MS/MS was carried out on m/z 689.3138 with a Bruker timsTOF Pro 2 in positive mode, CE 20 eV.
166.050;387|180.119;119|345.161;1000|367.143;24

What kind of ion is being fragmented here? [2M+H]+. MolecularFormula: C19H21FN2O3. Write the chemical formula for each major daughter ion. 345.161 C19H22FN2O3+; 180.119 C11H15FN+; 166.050 C8H8NO3+. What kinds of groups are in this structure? amide; benzene ring; pyridine; pyrrolidine; aryl fluoride. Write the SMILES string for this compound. Cc1cc(O)cc(=O)n1CC(=O)N1CCC(Cc2ccc(F)cc2)C1.
